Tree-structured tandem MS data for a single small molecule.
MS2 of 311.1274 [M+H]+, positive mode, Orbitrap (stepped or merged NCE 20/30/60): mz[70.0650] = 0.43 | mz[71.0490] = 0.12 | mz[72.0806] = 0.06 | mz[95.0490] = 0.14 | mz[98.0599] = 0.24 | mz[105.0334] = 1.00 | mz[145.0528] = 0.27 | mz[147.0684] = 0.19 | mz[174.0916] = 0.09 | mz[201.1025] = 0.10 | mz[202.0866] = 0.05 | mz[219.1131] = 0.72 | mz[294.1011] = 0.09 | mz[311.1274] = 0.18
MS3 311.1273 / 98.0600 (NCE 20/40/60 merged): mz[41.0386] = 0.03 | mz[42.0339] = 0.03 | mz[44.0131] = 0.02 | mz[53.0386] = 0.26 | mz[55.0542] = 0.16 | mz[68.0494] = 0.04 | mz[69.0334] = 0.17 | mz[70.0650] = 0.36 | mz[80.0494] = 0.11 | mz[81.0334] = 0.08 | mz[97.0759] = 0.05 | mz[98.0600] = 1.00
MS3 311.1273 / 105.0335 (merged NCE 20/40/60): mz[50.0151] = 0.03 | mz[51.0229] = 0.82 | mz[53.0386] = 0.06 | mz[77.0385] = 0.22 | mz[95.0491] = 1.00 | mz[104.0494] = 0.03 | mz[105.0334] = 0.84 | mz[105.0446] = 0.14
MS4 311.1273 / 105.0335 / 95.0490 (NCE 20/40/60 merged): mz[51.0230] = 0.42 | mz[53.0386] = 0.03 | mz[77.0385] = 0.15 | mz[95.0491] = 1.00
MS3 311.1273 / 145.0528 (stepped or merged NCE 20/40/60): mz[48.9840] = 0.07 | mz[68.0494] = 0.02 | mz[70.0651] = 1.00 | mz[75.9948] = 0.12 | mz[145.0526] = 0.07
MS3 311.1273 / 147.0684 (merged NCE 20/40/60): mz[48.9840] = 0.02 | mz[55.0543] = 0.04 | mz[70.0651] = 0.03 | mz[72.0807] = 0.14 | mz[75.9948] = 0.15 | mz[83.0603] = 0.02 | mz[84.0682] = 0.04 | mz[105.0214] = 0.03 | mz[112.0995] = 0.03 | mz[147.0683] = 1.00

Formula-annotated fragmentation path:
C14H20ClN4O2+, minus C9H12ClN3O gives C5H8NO+
C14H20ClN4O2+, minus C7H15ClN4O gives C7H5O+
C14H20ClN4O2+, minus C8H10N2O2 gives C6H10ClN2+
C14H20ClN4O2+, minus C8H8N2O2 gives C6H12ClN2+
What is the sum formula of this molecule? C14H19ClN4O2. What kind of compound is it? Benzenoids > Benzene and substituted derivatives > Benzoic acids and derivatives. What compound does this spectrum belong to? Cl-amidine. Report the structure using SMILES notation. NC(=O)C(CCCN=C(N)CCl)NC(=O)c1ccccc1.
